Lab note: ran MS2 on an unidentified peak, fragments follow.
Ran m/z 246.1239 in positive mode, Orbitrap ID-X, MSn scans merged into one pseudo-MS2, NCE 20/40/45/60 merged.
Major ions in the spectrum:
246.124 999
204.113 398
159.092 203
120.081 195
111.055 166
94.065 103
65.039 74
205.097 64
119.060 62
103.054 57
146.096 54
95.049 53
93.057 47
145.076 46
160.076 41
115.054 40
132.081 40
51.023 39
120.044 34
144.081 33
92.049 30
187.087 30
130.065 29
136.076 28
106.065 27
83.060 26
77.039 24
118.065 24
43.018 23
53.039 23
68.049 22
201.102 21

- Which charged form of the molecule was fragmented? [M+H]+
- Identify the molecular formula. C13H15N3O2
- Which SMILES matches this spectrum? CC(=O)Nc1ccc(C2=NNC(=O)CC2C)cc1
